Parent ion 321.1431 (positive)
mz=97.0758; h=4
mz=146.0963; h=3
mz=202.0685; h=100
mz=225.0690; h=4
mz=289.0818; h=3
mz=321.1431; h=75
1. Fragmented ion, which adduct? [M+H]+
2. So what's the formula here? C17H21FN2OS
3. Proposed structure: OCC1CC(F)CN1Cc1csc(CCc2ccccc2)n1
4. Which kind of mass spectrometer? Orbitrap ID-X
5. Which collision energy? NCE 20%
